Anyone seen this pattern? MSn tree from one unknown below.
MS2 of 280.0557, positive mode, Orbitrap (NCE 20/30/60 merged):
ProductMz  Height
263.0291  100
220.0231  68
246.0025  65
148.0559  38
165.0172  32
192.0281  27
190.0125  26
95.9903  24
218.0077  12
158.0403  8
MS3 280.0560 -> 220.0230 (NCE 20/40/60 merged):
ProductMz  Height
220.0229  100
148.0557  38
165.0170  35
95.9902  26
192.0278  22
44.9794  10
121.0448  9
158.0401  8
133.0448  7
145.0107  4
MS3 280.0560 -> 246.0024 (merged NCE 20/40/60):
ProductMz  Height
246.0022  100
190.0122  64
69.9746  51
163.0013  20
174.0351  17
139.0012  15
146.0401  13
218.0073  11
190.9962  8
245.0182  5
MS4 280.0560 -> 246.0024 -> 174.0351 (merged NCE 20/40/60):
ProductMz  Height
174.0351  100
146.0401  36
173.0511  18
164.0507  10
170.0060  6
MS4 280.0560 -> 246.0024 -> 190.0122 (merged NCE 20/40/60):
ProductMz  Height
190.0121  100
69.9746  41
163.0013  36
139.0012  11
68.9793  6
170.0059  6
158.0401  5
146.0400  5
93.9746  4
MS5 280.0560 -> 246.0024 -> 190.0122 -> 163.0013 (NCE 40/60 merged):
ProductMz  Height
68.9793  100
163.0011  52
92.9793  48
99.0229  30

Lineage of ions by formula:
C12H11FN3O2S+ -(CH4N2O)-> C11H7FNOS+
C12H11FN3O2S+ -(H6N2)-> C12H5FNO2S+ -(C2O2)-> C10H5FNS+ -(CHN)-> C9H4FS+
Ionization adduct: [M+H]+. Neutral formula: C12H10FN3O2S. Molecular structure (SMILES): NC(=O)Nc1sc(-c2ccc(F)cc2)cc1C(N)=O. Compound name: TPCA-1.
